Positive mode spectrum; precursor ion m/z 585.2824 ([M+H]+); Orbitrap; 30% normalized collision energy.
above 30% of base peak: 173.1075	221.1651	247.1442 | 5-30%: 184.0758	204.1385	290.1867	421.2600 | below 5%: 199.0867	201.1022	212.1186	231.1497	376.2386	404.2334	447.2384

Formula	C32H36N6O5
Smiles	COc1ccc(C2(CNC(=O)C(C)(Cc3c[nH]c4ccccc34)NC(=O)Nc3ccc([N+](=O)[O-])cc3)CCCCC2)nc1
